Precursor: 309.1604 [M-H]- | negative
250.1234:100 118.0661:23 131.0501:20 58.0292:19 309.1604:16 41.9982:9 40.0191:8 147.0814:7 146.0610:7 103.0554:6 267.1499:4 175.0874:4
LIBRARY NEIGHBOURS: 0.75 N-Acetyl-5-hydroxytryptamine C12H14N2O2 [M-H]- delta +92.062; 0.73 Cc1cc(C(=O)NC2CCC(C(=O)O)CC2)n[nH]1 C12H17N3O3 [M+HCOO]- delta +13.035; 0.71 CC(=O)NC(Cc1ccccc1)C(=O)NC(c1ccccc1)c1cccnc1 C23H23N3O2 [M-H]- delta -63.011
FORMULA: C19H22N2O2
FRAGMENTS: 250.1234 C17H16NO-; 131.0501 C9H7O-; 118.0661 C8H8N-
DIAGNOSTIC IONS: 41.9982 = cyanate
SMILES: CC(=O)NC(Cc1ccccc1)C(=O)NC(C)c1ccccc1
INSTRUMENT: Orbitrap ID-X, MSn scans merged into one pseudo-MS2
COLLISION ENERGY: merged NCE 20/30/40/60
